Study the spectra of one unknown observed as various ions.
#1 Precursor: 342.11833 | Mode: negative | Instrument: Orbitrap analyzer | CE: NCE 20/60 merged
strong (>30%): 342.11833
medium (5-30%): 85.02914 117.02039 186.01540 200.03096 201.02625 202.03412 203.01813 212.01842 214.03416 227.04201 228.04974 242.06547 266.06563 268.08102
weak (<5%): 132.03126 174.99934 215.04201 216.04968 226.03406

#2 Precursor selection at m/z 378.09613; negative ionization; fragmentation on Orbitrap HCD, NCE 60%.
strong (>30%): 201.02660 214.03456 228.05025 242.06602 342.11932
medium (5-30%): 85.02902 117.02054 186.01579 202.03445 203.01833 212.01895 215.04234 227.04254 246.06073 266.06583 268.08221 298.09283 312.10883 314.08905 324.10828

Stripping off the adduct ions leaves 343.1256 from 342.11833 as [M-H]-; 343.1267 from 378.09613 as [M+Cl]-.
formula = C14H16F3N5O2
fragments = from the [M-H]- precursor, 242.06547 C9H7F3N5-, 228.04974 C8H5F3N5-, 214.03416 C7H3F3N5-, 212.01842 C7HF3N5-, 117.02039 C5HN4-
smiles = FC(F)(F)c1nc(N2CCOC3(CCCOC3)C2)c2[nH]cnc2n1
